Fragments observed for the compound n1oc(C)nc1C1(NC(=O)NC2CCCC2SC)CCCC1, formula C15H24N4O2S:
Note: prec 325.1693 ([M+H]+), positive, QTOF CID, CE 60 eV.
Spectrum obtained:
strong (>30%): 67.054 [C5H7+] 84.081 [C5H10N+] 109.076 [C6H9N2+]
medium (5-30%): 65.039 [C5H5+] 82.065 [C5H8N+] 92.049 [C6H6N+] 115.058 [C6H11S+] 151.086 [C8H11N2O+]
weak (<5%): 80.050 [C5H6N+] 110.072 [C5H8N3+] 152.094 [C8H12N2O+]
Collision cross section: 177.0
